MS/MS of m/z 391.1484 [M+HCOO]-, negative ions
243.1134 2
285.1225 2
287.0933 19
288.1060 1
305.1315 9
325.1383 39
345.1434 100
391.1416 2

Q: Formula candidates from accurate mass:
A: C16H21F3N2O3 (-0.7 ppm), C10H22F3N6O2P (+2.3 ppm), C10H24ClFN6O4 (-8.6 ppm); 65 CHNOPSFCl formulas within 10 ppm
Q: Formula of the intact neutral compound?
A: C16H21F3N2O3
Q: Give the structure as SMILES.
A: CCCc1occc1C(=O)N1CC(NC(C)=O)CCC1C(F)(F)F
Q: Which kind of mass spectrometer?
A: Bruker timsTOF Pro 2
Q: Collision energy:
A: 20 eV
Q: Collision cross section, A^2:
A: 186.2
